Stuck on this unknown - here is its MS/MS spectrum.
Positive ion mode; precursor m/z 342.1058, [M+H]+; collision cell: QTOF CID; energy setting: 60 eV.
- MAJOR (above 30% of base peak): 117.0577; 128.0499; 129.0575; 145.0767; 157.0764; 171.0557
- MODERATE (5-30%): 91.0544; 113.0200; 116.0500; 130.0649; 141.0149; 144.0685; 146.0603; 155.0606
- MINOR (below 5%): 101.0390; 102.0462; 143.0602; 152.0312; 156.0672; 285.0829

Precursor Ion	C18H14F2N3O2+
Formula	C18H13F2N3O2
Smiles	O=C(CNC(=O)c1cc(F)cc(F)c1)Nc1ccc2ncccc2c1
